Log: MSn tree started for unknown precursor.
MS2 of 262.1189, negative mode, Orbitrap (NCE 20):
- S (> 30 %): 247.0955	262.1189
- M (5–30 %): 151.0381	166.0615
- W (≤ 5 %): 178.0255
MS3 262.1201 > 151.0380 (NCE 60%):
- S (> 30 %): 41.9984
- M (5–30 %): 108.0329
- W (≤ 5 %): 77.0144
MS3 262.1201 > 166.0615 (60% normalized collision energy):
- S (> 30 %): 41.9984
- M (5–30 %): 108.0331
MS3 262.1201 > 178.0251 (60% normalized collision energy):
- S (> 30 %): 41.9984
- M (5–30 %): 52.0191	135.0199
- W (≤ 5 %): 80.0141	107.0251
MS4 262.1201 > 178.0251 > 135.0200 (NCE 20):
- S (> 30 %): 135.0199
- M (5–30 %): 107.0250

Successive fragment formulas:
C13H16N3O3- -(C7H11O)-> C6H5N3O2-
C13H16N3O3- -(C6H8O)-> C7H8N3O2-
C13H16N3O3- -(C6H12)-> C7H4N3O3- -(CHNO)-> C6H3N2O2-
Adduct: [M-H]-. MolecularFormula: C13H17N3O3. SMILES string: COc1ncc(NC(=O)C2CC2(C)C)cc1C(N)=O.
